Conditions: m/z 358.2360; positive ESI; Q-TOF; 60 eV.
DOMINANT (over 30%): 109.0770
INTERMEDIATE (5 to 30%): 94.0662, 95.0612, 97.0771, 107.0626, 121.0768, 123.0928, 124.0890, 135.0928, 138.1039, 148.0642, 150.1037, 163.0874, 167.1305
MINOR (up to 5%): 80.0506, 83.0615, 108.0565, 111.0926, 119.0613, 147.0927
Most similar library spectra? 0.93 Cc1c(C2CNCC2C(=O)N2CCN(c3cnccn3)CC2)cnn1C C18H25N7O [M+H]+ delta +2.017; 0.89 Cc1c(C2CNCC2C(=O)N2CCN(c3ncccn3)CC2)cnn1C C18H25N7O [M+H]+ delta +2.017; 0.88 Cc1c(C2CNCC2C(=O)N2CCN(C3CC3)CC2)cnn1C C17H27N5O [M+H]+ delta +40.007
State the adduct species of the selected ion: [M+H]+
So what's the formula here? C18H27N7O
Which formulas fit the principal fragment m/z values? 138.1039 C7H12N3+; 123.0928 C7H11N2+; 109.0770 C6H9N2+
Degree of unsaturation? 9
Substructure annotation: amide; secondary amine; piperazine; pyrrolidine; pyrazole
Any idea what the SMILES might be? C(=O)(C1CNCC1c1cnn(C)c1C)N1CCN(c2cnn(C)c2)CC1
Name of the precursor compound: 1-[(3R,4S)-4-(1,5-dimethyl-1H-pyrazol-4-yl)pyrrolidine-3-carbonyl]-4-(1-methyl-1H-pyrazol-4-yl)piperazine
